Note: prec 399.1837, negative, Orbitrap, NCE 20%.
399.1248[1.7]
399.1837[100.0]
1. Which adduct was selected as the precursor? [M-H]-
2. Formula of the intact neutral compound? C24H24N4O2
3. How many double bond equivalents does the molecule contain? 15
